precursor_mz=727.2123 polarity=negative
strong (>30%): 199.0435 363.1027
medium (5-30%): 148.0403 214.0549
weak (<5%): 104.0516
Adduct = [2M-H]-
Formula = C17H20N2O5S
Precursor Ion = C34H39N4O10S2-
Fragments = 214.0549 C9H12NO3S-, 199.0435 C9H11O3S-, 148.0403 C8H6NO2-, 104.0516 C7H6N-
Rdbe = 9
Smiles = COc1cc(C)c(S(=O)(=O)NC(Cc2ccncc2)C(=O)O)cc1C
Instrument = Bruker timsTOF Pro 2
Collision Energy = 20/40/60 eV combined
Ccs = 252.2
